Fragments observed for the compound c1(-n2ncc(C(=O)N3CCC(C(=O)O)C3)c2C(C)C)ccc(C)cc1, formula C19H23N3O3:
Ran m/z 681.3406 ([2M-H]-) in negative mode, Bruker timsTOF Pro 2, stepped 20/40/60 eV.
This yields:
below 5% at m/z 92.050 [C6H6N-] 106.066.
5-30% at m/z 199.124 [C13H15N2-] 296.177 [C18H22N3O-].
above 30% of base peak at m/z 340.167 [C19H22N3O3-].
